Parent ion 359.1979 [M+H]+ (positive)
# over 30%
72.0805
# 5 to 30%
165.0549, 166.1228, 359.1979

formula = C20H26N2O4
precursor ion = C20H27N2O4+
fragments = 166.1228 C10H16NO+; 165.0549 C9H9O3+; 72.0805 C4H10N+
class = Benzoic acids and derivatives
smiles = COc1ccc(C(=O)NCc2ccc(OCCN(C)C)cc2)cc1OC
name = Itopride
instrument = Orbitrap ID-X
collision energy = NCE 20
